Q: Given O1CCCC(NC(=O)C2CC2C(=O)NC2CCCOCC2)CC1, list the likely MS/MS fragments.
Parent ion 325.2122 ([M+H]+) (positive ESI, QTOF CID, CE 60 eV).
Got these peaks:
138.0555:21[C7H8NO2+] 124.0396:29[C6H6NO2+] 112.0397:289[C5H6NO2+] 99.0809:60[C6H11O+] 95.0133:37[C5H3O2+] 94.0292:123[C5H4NO+] 84.0451:42[C4H6NO+] 81.0704:999[C6H9+] 79.0547:571[C6H7+] 77.0391:106 71.0497:30[C4H7O+]
